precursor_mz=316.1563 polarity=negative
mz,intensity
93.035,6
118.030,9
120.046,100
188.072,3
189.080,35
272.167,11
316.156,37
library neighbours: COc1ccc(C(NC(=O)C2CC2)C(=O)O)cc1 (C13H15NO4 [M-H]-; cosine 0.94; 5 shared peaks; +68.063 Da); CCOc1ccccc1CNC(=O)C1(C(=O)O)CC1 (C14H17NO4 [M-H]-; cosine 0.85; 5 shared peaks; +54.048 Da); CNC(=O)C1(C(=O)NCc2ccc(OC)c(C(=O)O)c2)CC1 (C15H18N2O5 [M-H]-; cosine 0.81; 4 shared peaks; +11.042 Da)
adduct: [M-H]-
neutral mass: 317.1627
candidate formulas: C18H23NO4 (+2.7 ppm), C13H24ClN5O2 (+5.4 ppm), C13H23F4NO3 (+6.8 ppm), C19H24FNS (+7.0 ppm); 25 CHNOPSFCl formulas within 10 ppm
formula: C18H23NO4
fragments: 272.167 C17H22NO2-; 189.080 C11H11NO2-; 120.046 C7H6NO-; 118.030 C7H4NO-; 93.035 C6H5O-
neutral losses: CO2 (carbon dioxide) to 272.167
groups: carboxylic acid; amide; benzene ring
smiles: N(Cc1ccc(OC2CCCCC2)cc1)C(=O)C1(C(=O)O)CC1
name: 1-({[4-(cyclohexyloxy)phenyl]methyl}carbamoyl)cyclopropane-1-carboxylic acid
instrument: Bruker timsTOF Pro 2
collision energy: stepped 20/40/60 eV
ccs: 193.9
